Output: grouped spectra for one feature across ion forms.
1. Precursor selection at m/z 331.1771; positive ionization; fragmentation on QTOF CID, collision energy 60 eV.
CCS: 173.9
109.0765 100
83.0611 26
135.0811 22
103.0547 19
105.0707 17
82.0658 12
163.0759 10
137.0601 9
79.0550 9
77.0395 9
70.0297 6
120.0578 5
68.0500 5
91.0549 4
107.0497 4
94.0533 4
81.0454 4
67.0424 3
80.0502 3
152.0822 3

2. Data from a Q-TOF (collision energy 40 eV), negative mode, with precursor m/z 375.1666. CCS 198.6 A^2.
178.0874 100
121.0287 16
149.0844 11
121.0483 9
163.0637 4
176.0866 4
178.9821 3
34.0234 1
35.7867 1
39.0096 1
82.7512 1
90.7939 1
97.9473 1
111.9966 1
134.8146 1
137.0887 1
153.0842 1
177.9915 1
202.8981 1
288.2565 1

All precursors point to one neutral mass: 330.1698 from 331.1771 as [M+H]+; 330.1684 from 375.1666 as [M+HCOO]-.
{"formula": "C17H22N4O3", "fragments": "from the [M+H]+ precursor, 135.0811 C9H11O+; 109.0765 C6H9N2+; 105.0707 C8H9+; 103.0547 C8H7+; 83.0611 C4H7N2+", "smiles": "COc1ccc2c(c1)OCC(NC(=O)NC(C)c1cnn(C)c1)C2", "name": "1-(7-methoxy-3,4-dihydro-2H-1-benzopyran-3-yl)-3-[1-(1-methyl-1H-pyrazol-4-yl)ethyl]urea"}
